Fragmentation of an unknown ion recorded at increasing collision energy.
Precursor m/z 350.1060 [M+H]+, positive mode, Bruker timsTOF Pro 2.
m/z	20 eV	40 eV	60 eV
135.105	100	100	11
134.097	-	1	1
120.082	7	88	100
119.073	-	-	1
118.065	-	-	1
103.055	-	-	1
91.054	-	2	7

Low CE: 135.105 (C9H13N+) most intense. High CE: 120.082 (C8H10N+) most intense.
formula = C17H19NO5S
smiles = CCc1ccccc1N(C)S(=O)(=O)c1ccc(OCC(=O)O)cc1
